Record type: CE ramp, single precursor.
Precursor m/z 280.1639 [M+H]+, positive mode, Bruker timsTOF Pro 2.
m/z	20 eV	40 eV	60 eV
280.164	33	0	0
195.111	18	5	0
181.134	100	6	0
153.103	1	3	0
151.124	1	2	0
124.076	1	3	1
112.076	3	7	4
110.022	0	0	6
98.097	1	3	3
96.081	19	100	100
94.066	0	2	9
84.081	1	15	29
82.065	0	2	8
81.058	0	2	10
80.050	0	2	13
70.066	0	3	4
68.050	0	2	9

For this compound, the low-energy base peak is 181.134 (C10H17N2O+) and the high-energy base peak is 96.081 (C6H10N+).
- State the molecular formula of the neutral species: C12H20F3N3O
- What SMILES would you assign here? O=C(CN1CCCC(NCC(F)(F)F)C1)NC1CC1
